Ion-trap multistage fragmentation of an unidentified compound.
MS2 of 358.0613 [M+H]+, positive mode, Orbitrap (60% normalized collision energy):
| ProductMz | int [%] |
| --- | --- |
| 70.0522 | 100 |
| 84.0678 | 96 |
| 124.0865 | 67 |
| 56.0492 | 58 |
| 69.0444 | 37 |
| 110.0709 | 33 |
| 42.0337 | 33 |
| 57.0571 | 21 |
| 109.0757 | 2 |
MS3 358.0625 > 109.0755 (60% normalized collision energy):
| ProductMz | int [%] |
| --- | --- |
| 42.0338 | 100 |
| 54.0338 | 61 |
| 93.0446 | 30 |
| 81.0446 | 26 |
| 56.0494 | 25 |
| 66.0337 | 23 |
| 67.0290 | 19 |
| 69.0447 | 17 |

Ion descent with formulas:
C14H17ClN3O4S+ -(C8H8ClNO4S)-> C6H9N2+
So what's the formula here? C14H16ClN3O4S. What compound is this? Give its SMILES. c1(NS(=O)(=O)c2cc3c(cc2Cl)OCCO3)cn(C)nc1CC.
